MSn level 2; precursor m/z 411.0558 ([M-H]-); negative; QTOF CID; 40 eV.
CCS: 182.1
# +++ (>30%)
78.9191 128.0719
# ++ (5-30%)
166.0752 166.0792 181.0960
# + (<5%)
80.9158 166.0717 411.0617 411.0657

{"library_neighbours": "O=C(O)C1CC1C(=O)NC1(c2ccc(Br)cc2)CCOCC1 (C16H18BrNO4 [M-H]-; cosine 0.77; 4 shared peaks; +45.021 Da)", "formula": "C17H21BrN2O5", "fragments": "166.0752 C8H10N2O2-; 128.0719 C6H10NO2-; 78.9191 Br-", "diagnostic_ions": "78.9191 = bromide", "name": "1-{2-[1-(2-bromo-5-methoxyphenyl)-N-methylformamido]acetyl}piperidine-3-carboxylic acid", "smiles": "COc1ccc(Br)c(C(=O)N(C)CC(=O)N2CCCC(C(=O)O)C2)c1"}
